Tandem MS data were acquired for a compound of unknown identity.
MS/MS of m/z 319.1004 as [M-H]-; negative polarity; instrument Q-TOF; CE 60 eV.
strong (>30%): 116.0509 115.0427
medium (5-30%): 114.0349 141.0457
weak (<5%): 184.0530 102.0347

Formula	C18H13FN4O
Smiles	O=C(Nc1c[nH]nc1-c1ccccc1F)c1ccc2[nH]ccc2c1
